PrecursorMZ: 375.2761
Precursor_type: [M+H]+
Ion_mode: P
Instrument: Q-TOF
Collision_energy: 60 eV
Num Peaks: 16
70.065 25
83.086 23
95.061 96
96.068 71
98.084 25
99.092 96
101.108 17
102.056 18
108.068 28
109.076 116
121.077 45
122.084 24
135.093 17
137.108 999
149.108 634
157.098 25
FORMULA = C21H34N4O2
SMILES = C1CCn2c(nc(C)c2CN2CCN(C(=O)COC3CCCCC3)CC2)C1
